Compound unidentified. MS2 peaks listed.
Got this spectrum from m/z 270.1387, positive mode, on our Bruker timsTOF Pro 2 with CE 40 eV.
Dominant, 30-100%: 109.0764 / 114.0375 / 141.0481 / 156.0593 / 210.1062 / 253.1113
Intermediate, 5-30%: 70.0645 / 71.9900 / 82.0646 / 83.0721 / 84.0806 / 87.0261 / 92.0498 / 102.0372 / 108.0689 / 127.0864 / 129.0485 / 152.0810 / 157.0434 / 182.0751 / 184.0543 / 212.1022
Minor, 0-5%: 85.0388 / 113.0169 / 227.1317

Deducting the [M+H]+ adduct from the precursor gives 270.1387 - 1.0073 = 269.1314 Da.
10 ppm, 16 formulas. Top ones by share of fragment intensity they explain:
C11H19N5OS +1.5 ppm, 99%
C8H20FN5O2S -2.8 ppm, 60%
C10H21ClFN3O2 +2.9 ppm, 66%
C9H21FN3O3P +3.6 ppm, 72%
C8H17F2N5O3 +5.5 ppm, 70%
The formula C11H19N5OS best accounts for the observed fragments, at +1.5 ppm and RDBE 5.
Subformula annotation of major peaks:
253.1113 C11H17N4OS+, loss of ammonia (H3N)
210.1062 C10H16N3S+, loss of CH4N2O
182.0751 C8H12N3S+, loss of C3H8N2O
156.0593 C6H10N3S+, loss of C5H10N2O
141.0481 C6H9N2S+, loss of C5H11N3O
109.0764 C6H9N2+, loss of C5H11N3OS
108.0689 C6H8N2+, loss of C5H12N3OS
84.0806 C5H10N+, loss of C6H10N4OS; tetrahydropyridinium (piperidine type)
82.0646 C5H8N+, loss of C6H12N4OS
Rough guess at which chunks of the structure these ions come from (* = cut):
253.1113 *C(=O)N1CCCC(Nc2nc(C(C)C)ns2)C1
210.1062 *CCCC(C*)Nc1nc(C(C)C)ns1
156.0593 *C(*)Nc1nc(C(C)C)ns1
84.0806 *C1CCCN(*)C1
Everything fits CC(C)c1nsc(NC2CCCN(C(N)=O)C2)n1, a C11H19N5OS molecule.
Note: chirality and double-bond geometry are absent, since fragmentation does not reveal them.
